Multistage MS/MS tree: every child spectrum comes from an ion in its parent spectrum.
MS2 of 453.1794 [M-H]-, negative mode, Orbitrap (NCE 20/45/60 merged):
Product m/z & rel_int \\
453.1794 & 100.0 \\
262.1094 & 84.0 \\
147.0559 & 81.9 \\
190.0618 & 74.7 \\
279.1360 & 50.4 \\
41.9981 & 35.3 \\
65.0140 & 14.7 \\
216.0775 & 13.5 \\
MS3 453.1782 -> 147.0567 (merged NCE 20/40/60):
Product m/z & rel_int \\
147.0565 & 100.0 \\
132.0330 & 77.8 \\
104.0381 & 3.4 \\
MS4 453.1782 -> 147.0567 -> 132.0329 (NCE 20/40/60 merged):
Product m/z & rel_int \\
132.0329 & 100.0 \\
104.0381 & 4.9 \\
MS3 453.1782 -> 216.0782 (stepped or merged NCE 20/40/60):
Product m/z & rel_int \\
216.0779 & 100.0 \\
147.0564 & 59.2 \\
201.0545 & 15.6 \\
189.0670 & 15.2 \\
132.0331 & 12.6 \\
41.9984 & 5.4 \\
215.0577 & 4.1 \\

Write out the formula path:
C24H21N8O2- -(C16H14N6O)-> C8H7N2O- -(CH3)-> C7H4N2O-
C24H21N8O2- -(C13H11N5)-> C11H10N3O2-
1. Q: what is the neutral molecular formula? C24H22N8O2
2. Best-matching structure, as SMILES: Cn1c(=O)[nH]c2ccc(C(=O)NCCC3CN(c4ncnc5[nH]ncc45)c4ccccc43)cc21
